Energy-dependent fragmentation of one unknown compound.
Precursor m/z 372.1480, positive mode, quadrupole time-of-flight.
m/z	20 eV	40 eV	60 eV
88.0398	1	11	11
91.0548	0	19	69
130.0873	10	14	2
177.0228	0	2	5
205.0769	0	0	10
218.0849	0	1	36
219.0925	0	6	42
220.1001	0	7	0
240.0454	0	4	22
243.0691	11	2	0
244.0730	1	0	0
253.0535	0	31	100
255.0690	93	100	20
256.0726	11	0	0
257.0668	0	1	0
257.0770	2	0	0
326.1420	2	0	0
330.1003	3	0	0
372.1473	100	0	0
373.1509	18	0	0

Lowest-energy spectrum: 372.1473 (C20H23ClN3O2+) on top. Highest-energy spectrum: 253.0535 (C15H10ClN2+) on top.
1. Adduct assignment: [M+H]+
2. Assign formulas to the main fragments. 255.0690 C15H12ClN2+, 253.0535 C15H10ClN2+, 243.0691 C14H12ClN2+, 219.0925 C15H11N2+, 205.0769 C14H9N2+, 130.0873 C6H12NO2+, 91.0548 C7H7+, 88.0398 C3H6NO2+
3. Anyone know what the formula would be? C20H22ClN3O2
4. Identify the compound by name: 2-{[(1-benzyl-5-chloro-1H-1,3-benzodiazol-2-yl)methyl](propan-2-yl)amino}acetic acid
5. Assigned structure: C(=O)(O)CN(Cc1nc2cc(Cl)ccc2n1Cc1ccccc1)C(C)C
